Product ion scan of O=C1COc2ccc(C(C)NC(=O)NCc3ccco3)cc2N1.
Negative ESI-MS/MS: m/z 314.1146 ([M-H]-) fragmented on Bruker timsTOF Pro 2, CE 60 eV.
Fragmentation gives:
- 93.034  2
- 96.046  10
- 116.051  3
- 119.051  39
- 120.044  2
- 144.046  100
- 146.062  99
- 147.056  6
- 161.071  2
- 163.088  20
- 174.056  6
- 175.051  2
CCS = 173.6
